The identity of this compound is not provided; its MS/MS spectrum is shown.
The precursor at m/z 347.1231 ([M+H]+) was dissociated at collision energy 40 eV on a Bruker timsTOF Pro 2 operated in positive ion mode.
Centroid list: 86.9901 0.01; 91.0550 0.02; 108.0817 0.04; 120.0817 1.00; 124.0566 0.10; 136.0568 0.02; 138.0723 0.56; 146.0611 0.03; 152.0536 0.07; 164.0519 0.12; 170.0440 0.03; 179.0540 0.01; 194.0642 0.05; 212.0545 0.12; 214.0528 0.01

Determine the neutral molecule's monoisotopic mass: 346.1151. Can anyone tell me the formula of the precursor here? C18H20FN2O2S+. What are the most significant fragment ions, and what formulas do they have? 212.0545 C10H11FNOS+, 170.0440 C8H9FNS+, 164.0519 C9H10NS+, 138.0723 C8H9FN+, 124.0566 C7H7FN+. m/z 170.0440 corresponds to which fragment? C8H9FNS+. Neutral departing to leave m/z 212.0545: C8H9NO. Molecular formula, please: C18H19FN2O2S. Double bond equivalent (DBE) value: 10. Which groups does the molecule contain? amide; thioether; benzene ring; aryl fluoride. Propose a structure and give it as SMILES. Cc1ccc(NC(=O)CSCC(=O)Nc2cc(F)ccc2C)cc1.
